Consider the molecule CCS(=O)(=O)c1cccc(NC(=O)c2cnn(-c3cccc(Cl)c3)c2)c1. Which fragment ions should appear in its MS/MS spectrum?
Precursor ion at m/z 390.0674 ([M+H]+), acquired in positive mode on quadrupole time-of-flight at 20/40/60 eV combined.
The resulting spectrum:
STRONG (over 30%): [205.0169,390.0678]
MEDIUM (5 to 30%): [111.0000,138.0108,142.0528,150.0109,178.0063,179.0375]
WEAK (up to 5%): [149.0158,177.0217,179.0038]
